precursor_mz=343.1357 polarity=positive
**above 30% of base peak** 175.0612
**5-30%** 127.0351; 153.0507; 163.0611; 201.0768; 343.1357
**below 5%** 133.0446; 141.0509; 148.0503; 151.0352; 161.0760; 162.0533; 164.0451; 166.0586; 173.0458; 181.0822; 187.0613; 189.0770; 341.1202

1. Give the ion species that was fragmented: [M+H]+
2. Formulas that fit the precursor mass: C8H14F4N10O (-1.2 ppm), C18H16F2N4O (-2.3 ppm), C13H19FN6O2S (+2.9 ppm), C10H18ClF3N8 (-3.2 ppm), C13H28ClN2O2PS (-3.9 ppm); 35 CHNOPSFCl formulas within 5 ppm
3. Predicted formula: C18H16F2N4O
4. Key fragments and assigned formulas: 201.0768 C10H9N4O+; 175.0612 C8H7N4O+; 153.0507 C9H7F2+
5. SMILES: O=c1[nH]cnc2c(N3CCC(c4ccc(F)c(F)c4)CC3)nccc12
6. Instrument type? Orbitrap ID-X
7. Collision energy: 45% (normalized)
